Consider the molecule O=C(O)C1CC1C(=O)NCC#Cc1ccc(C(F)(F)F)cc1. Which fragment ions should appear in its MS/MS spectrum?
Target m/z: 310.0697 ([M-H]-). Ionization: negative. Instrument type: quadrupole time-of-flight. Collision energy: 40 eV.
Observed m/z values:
Big peaks (30-100%): [145.0271 159.0432 185.0225]
Mid-size peaks (5-30%): [94.0293 151.0555 163.0367 169.0284 171.0448 191.0694 219.0622 246.0738 266.0795]
